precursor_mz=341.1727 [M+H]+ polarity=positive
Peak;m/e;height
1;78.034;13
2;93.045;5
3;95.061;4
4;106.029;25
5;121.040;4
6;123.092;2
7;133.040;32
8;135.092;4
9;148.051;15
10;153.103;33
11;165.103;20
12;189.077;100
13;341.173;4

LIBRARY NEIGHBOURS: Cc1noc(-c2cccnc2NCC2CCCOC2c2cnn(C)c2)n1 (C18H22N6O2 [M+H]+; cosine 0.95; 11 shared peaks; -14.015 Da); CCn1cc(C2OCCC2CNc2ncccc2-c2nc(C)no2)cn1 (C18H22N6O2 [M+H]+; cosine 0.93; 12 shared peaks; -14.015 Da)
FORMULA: C17H20N6O2
FRAGMENTS: 189.077 C9H9N4O+; 165.103 C9H13N2O+; 153.103 C8H13N2O+; 148.051 C7H6N3O+; 133.040 C7H5N2O+; 106.029 C6H4NO+; 93.045 C5H5N2+; 78.034 C5H4N+
SMILES: Cc1noc(-c2cccnc2NCC2CCOC2c2cnn(C)c2)n1
INSTRUMENT: Bruker timsTOF Pro 2
COLLISION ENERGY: 20/40/60 eV combined
CCS: 183.0
